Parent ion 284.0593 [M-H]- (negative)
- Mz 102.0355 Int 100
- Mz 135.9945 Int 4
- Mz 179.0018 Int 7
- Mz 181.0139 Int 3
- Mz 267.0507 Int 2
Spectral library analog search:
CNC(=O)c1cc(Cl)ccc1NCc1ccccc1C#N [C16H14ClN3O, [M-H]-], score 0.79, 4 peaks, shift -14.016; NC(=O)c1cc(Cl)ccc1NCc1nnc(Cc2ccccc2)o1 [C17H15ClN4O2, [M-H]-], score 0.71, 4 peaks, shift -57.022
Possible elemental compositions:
C15H12ClN3O (-1.1 ppm), C12H15NO5S (-1.8 ppm), C11H13FN3O3P (-4.5 ppm); 33 CHNOPSFCl formulas within 10 ppm
Composition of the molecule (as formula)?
C15H12ClN3O
Single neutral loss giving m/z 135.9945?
C8H8N2O
Q: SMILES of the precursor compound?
N#Cc1ccccc1CNc1ccc(Cl)cc1C(N)=O
Instrument:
Bruker timsTOF Pro 2
Energy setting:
40 eV
CCS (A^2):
165.6
